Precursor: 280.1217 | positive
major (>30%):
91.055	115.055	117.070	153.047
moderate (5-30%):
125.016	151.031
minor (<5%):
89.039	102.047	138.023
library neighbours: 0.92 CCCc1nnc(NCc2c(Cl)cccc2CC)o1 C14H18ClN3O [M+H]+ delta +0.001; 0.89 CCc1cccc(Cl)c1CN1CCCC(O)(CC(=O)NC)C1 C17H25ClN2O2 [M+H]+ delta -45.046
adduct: [M+H]+
formula: C14H18ClN3O
smiles: C(C)(C)c1nnc(NCc2c(Cl)cccc2CC)o1
instrument: Bruker timsTOF Pro 2
collision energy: 40 eV
ccs: 164.0
